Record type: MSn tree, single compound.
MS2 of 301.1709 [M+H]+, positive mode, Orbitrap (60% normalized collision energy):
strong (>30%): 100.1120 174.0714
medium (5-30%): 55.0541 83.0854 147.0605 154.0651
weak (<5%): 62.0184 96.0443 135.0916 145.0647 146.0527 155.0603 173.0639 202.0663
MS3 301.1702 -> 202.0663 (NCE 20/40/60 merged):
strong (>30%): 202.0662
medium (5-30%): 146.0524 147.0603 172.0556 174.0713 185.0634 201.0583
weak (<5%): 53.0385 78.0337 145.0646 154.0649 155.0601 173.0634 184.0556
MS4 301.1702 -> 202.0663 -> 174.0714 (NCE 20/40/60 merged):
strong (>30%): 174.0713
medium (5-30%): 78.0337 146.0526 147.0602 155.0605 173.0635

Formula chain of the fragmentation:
C18H22FN2O+ -(C6H13N)-> C12H9FNO+ -(CO)-> C11H9FN+
{"formula": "C18H21FN2O", "name": "2-[1-(4-FLUOROPHENYL)-1H-PYRROL-2-YL]-1-(3-METHYLPIPERIDIN-1-YL)ETHAN-1-ONE", "smiles": "CC1CCCN(C(=O)Cc2cccn2-c2ccc(F)cc2)C1"}
